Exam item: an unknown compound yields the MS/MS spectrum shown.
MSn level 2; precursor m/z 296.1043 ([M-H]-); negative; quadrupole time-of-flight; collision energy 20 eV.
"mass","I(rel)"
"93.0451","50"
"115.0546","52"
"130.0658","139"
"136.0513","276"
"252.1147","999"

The [M-H]- assignment implies a neutral mass of 296.1043 + 1.0073 = 297.1116 Da.
Only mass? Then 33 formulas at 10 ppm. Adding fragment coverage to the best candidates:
C16H15N3O3 +0.8 ppm, 100%
C13H16FN3O4 -3.1 ppm, 100%
C10H16N7O2P +4.3 ppm, 100%
C14H20NO4P -4.8 ppm, 100%
C15H20ClNO3 -5.4 ppm, 100%
Candidate C16H15N3O3 preferred (+0.8 ppm, RDBE 11); candidates such as C13H16FN3O4 achieve the same coverage only with more heteroatom kinds.
Fragment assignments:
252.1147 C15H14N3O-, loss of carbon dioxide (CO2)
136.0513 C6H6N3O-, loss of C10H8O2
130.0658 C9H8N-, loss of C7H6N2O3
115.0546 C9H7-, loss of C7H7N3O3
93.0451 C5H5N2-, loss of C11H9NO3
Bond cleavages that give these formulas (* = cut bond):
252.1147 *C1CC(NC(=O)c2cc(C)ncn2)c2ccccc21
136.0513 *NC(=O)c1cc(C)ncn1
130.0658 *NC1CC(*)c2ccccc21
115.0546 *C1CC(*)c2ccccc21
Compound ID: 3-(6-methylpyrimidine-4-amido)-2,3-dihydro-1H-indene-1-carboxylic acid; molecular formula C16H15N3O3; SMILES c1cccc2c1C(C(=O)O)CC2NC(=O)c1cc(C)ncn1
